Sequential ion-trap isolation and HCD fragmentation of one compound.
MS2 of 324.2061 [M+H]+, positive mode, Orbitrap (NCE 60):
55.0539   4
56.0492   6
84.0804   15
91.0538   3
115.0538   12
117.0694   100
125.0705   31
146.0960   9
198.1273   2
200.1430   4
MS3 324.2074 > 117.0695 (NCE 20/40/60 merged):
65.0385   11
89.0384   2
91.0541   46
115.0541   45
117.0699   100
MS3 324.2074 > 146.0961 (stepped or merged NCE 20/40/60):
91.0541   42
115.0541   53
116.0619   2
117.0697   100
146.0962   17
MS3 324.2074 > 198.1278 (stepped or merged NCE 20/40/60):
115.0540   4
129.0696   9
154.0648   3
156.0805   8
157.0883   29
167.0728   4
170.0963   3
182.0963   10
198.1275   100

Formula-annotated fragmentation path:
C20H26N3O+ -(C11H17N3O)-> C9H9+
C20H26N3O+ -(C10H14N2O)-> C10H12N+
C20H26N3O+ -(C6H10N2O)-> C14H16N+
Identify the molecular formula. C20H25N3O. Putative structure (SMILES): CCc1cnc(OC2CCN(C3Cc4ccccc4C3)CC2)nc1.
